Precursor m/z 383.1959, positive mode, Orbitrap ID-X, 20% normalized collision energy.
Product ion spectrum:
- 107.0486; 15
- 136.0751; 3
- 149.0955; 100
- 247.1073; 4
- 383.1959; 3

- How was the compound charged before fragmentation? [M+H]+
- State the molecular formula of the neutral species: C22H26N2O4
- Deduced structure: CCCOc1ccc(CNC(=O)C2CC(=O)N(c3ccc(OC)cc3)C2)cc1
